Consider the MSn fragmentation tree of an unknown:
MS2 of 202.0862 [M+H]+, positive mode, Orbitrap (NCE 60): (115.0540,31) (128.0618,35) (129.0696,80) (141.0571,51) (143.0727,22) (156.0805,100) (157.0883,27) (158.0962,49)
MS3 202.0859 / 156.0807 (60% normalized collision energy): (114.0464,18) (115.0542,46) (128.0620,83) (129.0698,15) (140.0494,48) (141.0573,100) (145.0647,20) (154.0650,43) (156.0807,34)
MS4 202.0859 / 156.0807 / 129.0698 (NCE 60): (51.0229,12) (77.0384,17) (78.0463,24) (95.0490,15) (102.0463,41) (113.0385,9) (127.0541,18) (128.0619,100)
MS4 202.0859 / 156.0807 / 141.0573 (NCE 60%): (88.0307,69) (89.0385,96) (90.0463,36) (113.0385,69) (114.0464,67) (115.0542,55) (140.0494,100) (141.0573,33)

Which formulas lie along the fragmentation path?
C12H12NO2+, minus CH2O2 gives C11H10N+, minus CHN gives C10H9+
C12H12NO2+, minus CH2O2 gives C11H10N+, minus CH3 gives C10H7N+
Q: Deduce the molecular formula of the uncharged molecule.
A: C12H11NO2
Q: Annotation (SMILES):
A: Cc1ccc2nc(C)c(C(=O)O)cc2c1
